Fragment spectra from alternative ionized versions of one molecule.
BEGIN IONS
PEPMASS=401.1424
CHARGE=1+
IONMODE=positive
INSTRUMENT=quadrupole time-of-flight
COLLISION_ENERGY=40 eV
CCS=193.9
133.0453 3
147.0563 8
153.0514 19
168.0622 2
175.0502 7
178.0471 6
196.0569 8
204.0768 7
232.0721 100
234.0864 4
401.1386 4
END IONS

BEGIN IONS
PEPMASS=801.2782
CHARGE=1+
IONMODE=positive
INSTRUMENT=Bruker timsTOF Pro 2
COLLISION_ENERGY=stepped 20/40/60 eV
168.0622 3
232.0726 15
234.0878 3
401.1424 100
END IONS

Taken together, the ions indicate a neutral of 400.1351 from 401.1424 as [M+H]+, 400.1355 from 801.2782 as [2M+H]+.
Which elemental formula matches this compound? C20H18F2N4O3. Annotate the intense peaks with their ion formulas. from the [M+H]+ precursor, 232.0721 C11H10N3O3+, 204.0768 C10H10N3O2+, 196.0569 C10H8F2NO+, 175.0502 C9H7N2O2+, 153.0514 C9H7F2+. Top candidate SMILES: Cc1c(C(=O)N2CCc3c(F)ccc(F)c3C2)cnc2c1c(=O)n(C)c(=O)n2C.
